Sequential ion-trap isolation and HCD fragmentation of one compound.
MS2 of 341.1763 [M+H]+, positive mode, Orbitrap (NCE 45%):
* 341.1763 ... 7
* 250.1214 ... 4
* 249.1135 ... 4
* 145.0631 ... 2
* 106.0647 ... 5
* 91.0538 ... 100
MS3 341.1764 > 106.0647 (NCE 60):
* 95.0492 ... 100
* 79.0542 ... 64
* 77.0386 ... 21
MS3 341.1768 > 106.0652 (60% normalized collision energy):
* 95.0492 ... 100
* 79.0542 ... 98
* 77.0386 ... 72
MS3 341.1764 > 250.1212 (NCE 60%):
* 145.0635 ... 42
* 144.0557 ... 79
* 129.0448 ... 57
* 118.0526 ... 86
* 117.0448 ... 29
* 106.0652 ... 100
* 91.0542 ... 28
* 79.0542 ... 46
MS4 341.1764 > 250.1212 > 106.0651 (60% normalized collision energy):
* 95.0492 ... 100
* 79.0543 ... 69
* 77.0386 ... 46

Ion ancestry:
C22H21N4+ -(C15H13N3)-> C7H8N+
C22H21N4+ -(C15H13N3)-> C7H8N+
C22H21N4+ -(C7H7)-> C15H14N4+ -(C8H6N3)-> C7H8N+
1. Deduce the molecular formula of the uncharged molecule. C22H20N4
2. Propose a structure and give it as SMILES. c1cccc(CNc2nc(NCc3ccccc3)nc3ccccc23)c1
3. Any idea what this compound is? DBeQ
